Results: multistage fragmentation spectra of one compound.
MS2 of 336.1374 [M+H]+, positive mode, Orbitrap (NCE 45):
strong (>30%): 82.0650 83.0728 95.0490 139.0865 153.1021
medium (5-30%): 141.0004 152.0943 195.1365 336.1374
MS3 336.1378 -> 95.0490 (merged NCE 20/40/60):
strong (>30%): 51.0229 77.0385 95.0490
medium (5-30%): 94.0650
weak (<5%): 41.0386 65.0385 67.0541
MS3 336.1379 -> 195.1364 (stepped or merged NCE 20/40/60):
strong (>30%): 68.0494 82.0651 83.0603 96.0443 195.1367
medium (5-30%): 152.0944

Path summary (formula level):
C16H22N3O3S+ -(C6H5O2S)-> C10H17N3O+
Formula	C16H21N3O3S
Smiles	CC(C)c1nnc(C2CCN(S(=O)(=O)c3ccccc3)CC2)o1
